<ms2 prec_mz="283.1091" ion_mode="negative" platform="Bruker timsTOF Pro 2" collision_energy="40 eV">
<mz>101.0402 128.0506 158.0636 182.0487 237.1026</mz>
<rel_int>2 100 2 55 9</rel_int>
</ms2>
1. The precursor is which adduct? [M-H]-
2. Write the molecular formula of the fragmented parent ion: C16H15N2O3-
3. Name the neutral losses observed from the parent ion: CH2O2 (formic acid (or H2O + CO)) to 237.1026
4. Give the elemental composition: C16H16N2O3
5. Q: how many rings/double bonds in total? 10
6. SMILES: C1CC1CC(NC(=O)c1cccc2cnccc12)C(=O)O
